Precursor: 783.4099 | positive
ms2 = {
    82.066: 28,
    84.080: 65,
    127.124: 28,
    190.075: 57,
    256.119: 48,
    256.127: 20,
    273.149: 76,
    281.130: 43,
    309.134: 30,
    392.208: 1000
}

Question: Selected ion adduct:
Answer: [2M+H]+
Question: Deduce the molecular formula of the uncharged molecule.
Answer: C22H25N5O2
Question: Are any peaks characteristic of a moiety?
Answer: 84.080 = tetrahydropyridinium (piperidine type)
Question: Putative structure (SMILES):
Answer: Cc1c(C(=O)Nc2ccc(OCc3ccccc3)cc2)nnn1C1CCNCC1
Question: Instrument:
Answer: Bruker timsTOF Pro 2
Question: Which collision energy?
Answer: stepped 20/40/60 eV
Question: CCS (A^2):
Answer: 290.1
